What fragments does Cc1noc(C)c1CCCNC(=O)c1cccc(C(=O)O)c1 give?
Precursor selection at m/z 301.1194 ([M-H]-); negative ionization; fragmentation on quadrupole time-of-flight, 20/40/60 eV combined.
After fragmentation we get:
| Ion m/z | RA % | assignment |
| --- | --- | --- |
| 301.1204 | 79 | C16H17N2O4- |
| 257.1298 | 100 | C15H17N2O2- |
| 146.0606 | 9 | C9H8NO- |
| 124.0768 | 25 | C7H10NO- |
| 120.0454 | 17 | C7H6NO- |
| 106.0663 | 5 | C7H8N- |
| 83.0514 | 10 |  |
| 77.0409 | 3 | C6H5- |
CCS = 179.6
